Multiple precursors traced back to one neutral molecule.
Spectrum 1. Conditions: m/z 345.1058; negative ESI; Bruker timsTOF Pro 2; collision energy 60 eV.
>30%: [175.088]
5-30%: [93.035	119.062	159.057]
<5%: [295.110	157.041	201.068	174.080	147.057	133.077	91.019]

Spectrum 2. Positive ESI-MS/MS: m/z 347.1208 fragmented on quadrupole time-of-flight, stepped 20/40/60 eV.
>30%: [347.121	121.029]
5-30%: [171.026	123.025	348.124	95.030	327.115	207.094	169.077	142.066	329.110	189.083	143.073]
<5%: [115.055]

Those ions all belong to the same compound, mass 346.1131 from 345.1058 as [M-H]-; 346.1135 from 347.1208 as [M+H]+.
Suggest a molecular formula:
C18H16F2N2O3
Give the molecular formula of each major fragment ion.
from the [M-H]- precursor, 295.110 C17H15N2O3-, 159.057 C9H7N2O-, 157.041 C9H5N2O-
Putative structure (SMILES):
O=C1CCCc2cc(NC(=O)c3ccccc3OC(F)F)ccc2N1
